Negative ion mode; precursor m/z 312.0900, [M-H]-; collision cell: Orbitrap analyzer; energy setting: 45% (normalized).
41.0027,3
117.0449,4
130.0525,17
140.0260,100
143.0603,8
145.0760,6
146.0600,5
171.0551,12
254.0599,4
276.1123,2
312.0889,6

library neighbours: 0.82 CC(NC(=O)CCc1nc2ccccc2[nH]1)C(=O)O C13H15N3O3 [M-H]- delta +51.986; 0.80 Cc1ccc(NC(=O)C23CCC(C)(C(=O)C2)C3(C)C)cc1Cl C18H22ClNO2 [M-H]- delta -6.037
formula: C17H16ClN3O
precursor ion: C17H15ClN3O-
name: 3-(1H-1,3-BENZODIAZOL-5-YL)-N-(3-CHLORO-4-METHYLPHENYL)PROPANAMIDE
smiles: Cc1ccc(NC(=O)CCc2ccc3nc[nH]c3c2)cc1Cl
